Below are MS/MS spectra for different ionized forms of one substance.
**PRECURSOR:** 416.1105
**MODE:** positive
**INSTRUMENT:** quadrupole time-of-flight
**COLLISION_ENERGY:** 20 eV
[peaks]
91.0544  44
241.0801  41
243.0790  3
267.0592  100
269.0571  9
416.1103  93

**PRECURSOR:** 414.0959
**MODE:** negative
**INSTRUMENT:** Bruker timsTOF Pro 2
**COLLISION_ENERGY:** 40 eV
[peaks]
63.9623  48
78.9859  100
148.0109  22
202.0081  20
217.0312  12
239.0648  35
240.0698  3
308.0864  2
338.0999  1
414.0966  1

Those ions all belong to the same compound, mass 415.1032 from 416.1105 as [M+H]+; 415.1032 from 414.0959 as [M-H]-.
Molecular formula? C20H21N3O3S2
Annotate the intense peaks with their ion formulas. from the [M-H]- precursor, 239.0648 C14H11N2S-; 202.0081 C9H4N3OS-; 148.0109 C7H4N2S-; 78.9859 CH3O2S-; 63.9623 O2S-
Annotation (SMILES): C(c1ccccc1)n1cc(C(=O)NC2(C)CCS(=O)(=O)C2)c(-c2cccs2)n1
Chemical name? 1-benzyl-N-(3-methyl-1,1-dioxo-1lambda6-thiolan-3-yl)-3-(thiophen-2-yl)-1H-pyrazole-4-carboxamide
